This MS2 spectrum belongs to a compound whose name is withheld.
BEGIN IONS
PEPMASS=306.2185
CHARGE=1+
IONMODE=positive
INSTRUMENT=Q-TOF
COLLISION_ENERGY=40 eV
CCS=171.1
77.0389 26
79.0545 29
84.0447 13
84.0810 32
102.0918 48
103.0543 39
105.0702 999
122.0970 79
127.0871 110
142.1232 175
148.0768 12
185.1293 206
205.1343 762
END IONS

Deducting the [M+H]+ adduct from the precursor gives 306.2185 - 1.0073 = 305.2112 Da.
10 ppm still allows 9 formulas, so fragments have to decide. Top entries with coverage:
C17H27N3O2 +2.9 ppm, 100%
C12H28ClN7 +5.7 ppm, 32%
C10H24FN9O +8.0 ppm, 49%
Peak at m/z 185.1293: consistent with C9H17N2O2+ from C17H27N3O2, impossible for C10H24FN9O.
Assigned: C17H27N3O2; ppm error +2.9; rings + double bonds 6.
Reading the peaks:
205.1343 C12H17N2O+, loss of C5H11NO
185.1293 C9H17N2O2+, loss of C8H11N
142.1232 C8H16NO+, loss of C9H12N2O
127.0871 C6H11N2O+, loss of C11H17NO
105.0702 C8H9+, loss of C9H19N3O2
Cleaved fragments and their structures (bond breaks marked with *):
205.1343 *C(C)CNC(=O)NCCc1ccccc1
185.1293 *C(=O)NCC(C)N1CCOCC1C
142.1232 *CC(C)N1CCOCC1C
127.0871 *CCNC(=O)NCC(*)C
Solution: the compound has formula C17H27N3O2 and SMILES CC(CNC(=O)NCCc1ccccc1)N1CCOCC1C.
